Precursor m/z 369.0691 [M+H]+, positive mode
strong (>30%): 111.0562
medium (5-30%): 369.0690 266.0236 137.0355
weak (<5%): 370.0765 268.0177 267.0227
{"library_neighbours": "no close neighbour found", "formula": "C14H16N4O4S2", "precursor_ion": "C14H17N4O4S2+", "fragments": "266.0236 C10H8N3O4S+, 137.0355 C6H5N2O2+, 111.0562 C5H7N2O+", "smiles": "O=C(Nc1cnccc1O)c1cc(S(=O)(=O)N2CCSCC2)c[nH]1", "name": "N-(4-hydroxypyridin-3-yl)-4-(thiomorpholine-4-sulfonyl)-1H-pyrrole-2-carboxamide", "instrument": "Bruker timsTOF Pro 2", "collision_energy": "20 eV", "ccs": "196.0"}
